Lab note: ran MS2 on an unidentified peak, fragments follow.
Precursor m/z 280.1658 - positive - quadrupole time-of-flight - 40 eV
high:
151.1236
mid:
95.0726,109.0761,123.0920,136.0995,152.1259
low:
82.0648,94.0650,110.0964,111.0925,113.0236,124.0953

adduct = [M+H]+
formula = C14H21N3O3
smiles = Cc1nn(C)c(C)c1CC(C)NC(=O)C1CC1C(=O)O
